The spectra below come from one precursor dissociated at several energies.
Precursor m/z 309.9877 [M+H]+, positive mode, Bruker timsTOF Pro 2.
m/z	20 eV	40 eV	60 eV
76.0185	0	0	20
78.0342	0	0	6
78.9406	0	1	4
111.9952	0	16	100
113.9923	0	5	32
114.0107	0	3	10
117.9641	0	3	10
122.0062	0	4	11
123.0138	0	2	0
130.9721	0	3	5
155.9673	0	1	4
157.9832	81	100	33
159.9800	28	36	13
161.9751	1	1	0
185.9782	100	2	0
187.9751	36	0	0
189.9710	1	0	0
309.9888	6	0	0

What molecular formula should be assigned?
C12H8ClN3OS2
Structure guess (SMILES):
c1(CSc2ncccc2Cl)nc(-c2cccs2)no1
